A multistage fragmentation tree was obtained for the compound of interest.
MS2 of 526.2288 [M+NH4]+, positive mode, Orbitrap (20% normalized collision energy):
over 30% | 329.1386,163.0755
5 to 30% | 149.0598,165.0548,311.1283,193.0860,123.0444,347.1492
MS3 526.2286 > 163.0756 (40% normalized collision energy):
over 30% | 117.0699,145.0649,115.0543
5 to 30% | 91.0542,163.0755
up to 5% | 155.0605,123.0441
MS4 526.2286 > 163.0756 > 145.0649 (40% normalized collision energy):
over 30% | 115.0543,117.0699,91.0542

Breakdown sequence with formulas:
C25H36NO11+ -(C15H25NO9)-> C10H11O2+ -(H2O)-> C10H9O+
Question: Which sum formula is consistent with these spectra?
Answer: C25H32O11
Question: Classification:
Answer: Phenylpropanoids and polyketides > Diarylheptanoids > Linear diarylheptanoids
Question: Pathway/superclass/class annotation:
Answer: Shikimates and Phenylpropanoids; Diarylheptanoids
Question: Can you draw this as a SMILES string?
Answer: O=C(CCc1ccc(O)c(O)c1)CC(CCc1ccc(O)c(O)c1)OC1OC(CO)C(O)C(O)C1O
Question: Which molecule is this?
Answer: Hirsutanonol5-O-glucoside
